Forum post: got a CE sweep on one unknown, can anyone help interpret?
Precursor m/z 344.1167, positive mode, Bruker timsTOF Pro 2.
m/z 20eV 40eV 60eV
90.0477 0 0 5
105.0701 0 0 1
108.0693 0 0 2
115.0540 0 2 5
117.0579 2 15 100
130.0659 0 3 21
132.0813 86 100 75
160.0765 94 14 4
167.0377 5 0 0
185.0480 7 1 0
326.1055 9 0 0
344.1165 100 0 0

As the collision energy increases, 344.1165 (C18H19ClN3O2+) gives way to 117.0579 (C8H7N+) as the dominant ion.
How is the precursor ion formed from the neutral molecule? [M+H]+. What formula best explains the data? C18H18ClN3O2. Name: N-(2-chloro-4-acetamidophenyl)-5,6,7,8-tetrahydroquinoline-8-carboxamide. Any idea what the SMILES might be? CC(=O)Nc1ccc(NC(=O)C2CCCc3cccnc32)c(Cl)c1.
